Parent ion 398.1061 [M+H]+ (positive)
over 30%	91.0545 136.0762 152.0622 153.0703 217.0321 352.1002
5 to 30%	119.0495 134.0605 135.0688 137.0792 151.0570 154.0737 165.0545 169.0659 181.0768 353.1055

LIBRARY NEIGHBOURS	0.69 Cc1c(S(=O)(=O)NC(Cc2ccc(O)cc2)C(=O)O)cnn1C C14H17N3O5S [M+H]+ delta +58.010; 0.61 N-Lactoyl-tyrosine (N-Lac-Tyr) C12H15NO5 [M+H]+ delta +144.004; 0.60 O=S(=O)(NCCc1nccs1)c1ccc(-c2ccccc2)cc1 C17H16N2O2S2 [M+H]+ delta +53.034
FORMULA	C21H19NO5S
SMILES	c1cc(-c2ccccc2)ccc1S(=O)(=O)NC(Cc1ccc(O)cc1)C(=O)O
INSTRUMENT	Bruker timsTOF Pro 2
COLLISION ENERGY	stepped 20/40/60 eV
CCS	191.5
